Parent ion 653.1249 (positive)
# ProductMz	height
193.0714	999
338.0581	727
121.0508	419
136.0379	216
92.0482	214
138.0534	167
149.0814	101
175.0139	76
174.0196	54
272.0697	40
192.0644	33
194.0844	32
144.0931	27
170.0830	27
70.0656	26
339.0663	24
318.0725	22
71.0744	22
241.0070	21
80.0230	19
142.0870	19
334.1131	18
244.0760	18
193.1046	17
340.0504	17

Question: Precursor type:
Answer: [2M+Na]+
Question: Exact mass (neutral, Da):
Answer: 315.0674
Question: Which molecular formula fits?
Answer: C14H15ClFNO4
Question: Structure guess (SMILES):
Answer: CC(Oc1ccc(F)cc1Cl)C(=O)N1CCCC1C(=O)O
Question: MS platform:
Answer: Bruker timsTOF Pro 2
Question: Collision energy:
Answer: 60 eV
Question: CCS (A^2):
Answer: 231.5
